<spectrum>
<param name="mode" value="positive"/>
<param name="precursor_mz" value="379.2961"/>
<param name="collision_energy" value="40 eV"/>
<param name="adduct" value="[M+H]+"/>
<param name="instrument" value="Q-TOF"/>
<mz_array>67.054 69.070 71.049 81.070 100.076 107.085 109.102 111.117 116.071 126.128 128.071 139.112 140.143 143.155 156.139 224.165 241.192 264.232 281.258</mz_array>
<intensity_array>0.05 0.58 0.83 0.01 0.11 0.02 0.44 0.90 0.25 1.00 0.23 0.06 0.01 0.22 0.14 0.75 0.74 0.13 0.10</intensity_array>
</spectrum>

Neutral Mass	378.2882
Precursor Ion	C22H39N2O3+
Fragments	241.192 C13H25N2O2+; 224.165 C13H22NO2+; 126.128 C8H16N+; 116.071 C5H10NO2+; 111.117 C8H15+; 109.102 C8H13+; 71.049 C4H7O+; 69.070 C5H9+
Formula	C22H38N2O3
Rdbe	5
Groups	amide
Smiles	CCC1CCC(C(=O)NCC2CCC(CNC(=O)C3CCCO3)CC2)CC1
